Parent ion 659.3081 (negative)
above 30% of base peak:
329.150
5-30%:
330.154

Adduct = [2M-H]-
Formula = C18H22N2O4
Fragments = 329.150 C18H21N2O4-
Instrument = Bruker timsTOF Pro 2
Collision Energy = 20 eV
Ccs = 261.4
